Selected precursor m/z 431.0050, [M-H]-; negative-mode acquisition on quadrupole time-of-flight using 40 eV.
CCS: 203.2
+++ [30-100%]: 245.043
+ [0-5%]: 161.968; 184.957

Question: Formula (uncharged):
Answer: C17H18Cl2N2O3S2
Question: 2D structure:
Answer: O=C(Cc1ccc(Cl)c(Cl)c1)N1CCC(NS(=O)(=O)c2cccs2)CC1
